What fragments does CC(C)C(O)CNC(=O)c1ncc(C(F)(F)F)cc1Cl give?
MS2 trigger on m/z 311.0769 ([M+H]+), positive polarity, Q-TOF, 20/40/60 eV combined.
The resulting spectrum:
69.0700:0.05 [C5H9+]
86.0964:0.03 [C5H12N+]
159.9764:0.18 [C6HClF2N+]
179.9829:1.00 [C6H2ClF3N+]
197.9928:0.02
207.9778:0.31 [C7H2ClF3NO+]
225.0044:0.27 [C7H5ClF3N2O+]
237.0046:0.33 [C8H5ClF3N2O+]
293.0671:0.16 [C12H13ClF3N2O+]
311.0780:0.03 [C12H15ClF3N2O2+]
CCS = 163.7
